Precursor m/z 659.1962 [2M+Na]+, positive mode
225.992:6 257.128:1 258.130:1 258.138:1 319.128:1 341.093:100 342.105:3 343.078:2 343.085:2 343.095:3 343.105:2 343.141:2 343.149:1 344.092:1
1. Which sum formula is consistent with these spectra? C16H18N2O3S
2. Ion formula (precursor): C32H36N4NaO6S2+
3. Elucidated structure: O=C(NCC1CCCOC1)c1ccc(-c2cccs2)[nH]c1=O
4. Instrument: Bruker timsTOF Pro 2
5. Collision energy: 40 eV
6. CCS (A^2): 249.8
